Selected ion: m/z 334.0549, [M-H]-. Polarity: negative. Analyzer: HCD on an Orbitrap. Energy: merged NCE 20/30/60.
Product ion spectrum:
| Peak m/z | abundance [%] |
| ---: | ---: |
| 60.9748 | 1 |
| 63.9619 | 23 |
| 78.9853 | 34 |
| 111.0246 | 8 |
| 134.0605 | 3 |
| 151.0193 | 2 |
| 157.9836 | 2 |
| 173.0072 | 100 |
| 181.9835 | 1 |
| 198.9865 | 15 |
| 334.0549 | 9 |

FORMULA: C16H14FNO4S
SMILES: CC(=O)c1cccc(NC(=O)CS(=O)(=O)c2ccc(F)cc2)c1
